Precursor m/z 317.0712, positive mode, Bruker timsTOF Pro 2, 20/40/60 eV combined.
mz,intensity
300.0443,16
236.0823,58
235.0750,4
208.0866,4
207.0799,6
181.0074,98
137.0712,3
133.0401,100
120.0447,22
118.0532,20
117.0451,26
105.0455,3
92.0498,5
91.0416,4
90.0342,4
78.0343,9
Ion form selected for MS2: [M+H]+
Exact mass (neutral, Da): 316.0630
Precursor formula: C14H13N4O3S+
Major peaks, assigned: 181.0074 C7H5N2O2S+, 133.0401 C7H5N2O+, 120.0447 C7H6NO+, 118.0532 C7H6N2+, 117.0451 C7H5N2+
Interpret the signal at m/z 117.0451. C7H5N2+
Neutral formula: C14H12N4O3S
What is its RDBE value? 11
Identify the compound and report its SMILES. NC(=O)c1ccccc1NS(=O)(=O)c1c[nH]c2ncccc12
